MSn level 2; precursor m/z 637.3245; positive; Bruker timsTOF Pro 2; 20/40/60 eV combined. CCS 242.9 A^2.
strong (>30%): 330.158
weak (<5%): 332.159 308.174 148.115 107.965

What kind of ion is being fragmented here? [2M+Na]+. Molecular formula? C19H21N3O. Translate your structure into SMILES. c1(-c2nnc(C(C)Nc3cc(C)ccc3C)o2)ccc(C)cc1.
